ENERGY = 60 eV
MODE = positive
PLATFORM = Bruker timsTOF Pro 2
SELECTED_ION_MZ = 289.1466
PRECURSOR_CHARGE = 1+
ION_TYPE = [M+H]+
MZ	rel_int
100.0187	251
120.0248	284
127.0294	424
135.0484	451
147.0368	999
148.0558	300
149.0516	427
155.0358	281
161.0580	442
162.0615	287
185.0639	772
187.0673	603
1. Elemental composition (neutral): C15H17FN4O
2. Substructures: aniline nitrogen, nitrile, urea, benzene ring, piperidine, aryl fluoride
3. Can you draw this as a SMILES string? N#Cc1c(F)cccc1N1CCCC(N2CCNC2=O)C1
